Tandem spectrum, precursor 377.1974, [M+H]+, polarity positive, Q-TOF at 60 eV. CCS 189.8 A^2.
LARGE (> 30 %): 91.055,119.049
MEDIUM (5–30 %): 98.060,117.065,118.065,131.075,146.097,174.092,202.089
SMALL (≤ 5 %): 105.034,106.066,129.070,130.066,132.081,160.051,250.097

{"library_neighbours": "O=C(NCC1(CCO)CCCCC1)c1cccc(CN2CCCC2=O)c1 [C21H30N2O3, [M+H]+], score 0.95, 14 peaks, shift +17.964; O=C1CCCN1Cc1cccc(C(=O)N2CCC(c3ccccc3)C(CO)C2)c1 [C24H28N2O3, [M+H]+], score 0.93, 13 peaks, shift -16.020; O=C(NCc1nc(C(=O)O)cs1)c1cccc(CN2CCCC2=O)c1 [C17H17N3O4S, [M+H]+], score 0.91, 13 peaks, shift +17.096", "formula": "C22H24N4O2", "precursor_ion": "C22H25N4O2+", "fragments": "202.089 C12H12NO2+; 174.092 C11H12NO+; 119.049 C8H7O+; 98.060 C5H8NO+; 91.055 C7H7+", "name": "3-[(2-oxopyrrolidin-1-yl)methyl]-N-(1-propyl-1H-1,3-benzodiazol-2-yl)benzamide", "smiles": "CCCn1c(NC(=O)c2cccc(CN3CCCC3=O)c2)nc2ccccc21"}
